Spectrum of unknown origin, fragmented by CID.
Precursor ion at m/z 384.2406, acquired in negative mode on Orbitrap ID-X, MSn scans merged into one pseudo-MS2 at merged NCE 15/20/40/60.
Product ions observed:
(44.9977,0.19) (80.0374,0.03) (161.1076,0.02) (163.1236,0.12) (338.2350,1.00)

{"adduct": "[M+HCOO]-", "formula": "C20H29N5", "groups": "secondary amine, pyridine, pyrrolidine, imidazole", "smiles": "c1cc(CNC(c2ncc[nH]2)C2CCCCC2)cc(N2CCCC2)n1"}
